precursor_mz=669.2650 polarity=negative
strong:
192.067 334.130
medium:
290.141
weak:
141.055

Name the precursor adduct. [2M-H]-
Which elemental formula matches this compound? C17H21NO6
Structure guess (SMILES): O=C(O)CC1(NC(=O)c2ccc3c(c2)OCCCO3)CCOCC1
Which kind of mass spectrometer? Bruker timsTOF Pro 2
Energy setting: 60 eV
Collision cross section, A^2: 243.9
